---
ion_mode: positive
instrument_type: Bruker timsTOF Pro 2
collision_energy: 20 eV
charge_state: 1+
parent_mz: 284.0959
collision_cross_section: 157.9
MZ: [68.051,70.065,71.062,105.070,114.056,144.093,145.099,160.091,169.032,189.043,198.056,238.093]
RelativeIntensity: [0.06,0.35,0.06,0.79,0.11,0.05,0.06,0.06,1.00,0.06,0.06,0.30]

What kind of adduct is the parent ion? [M+H]+. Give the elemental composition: C13H17NO4S. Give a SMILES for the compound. C=CCN(CC(=O)O)S(=O)(=O)c1ccc(C)c(C)c1.
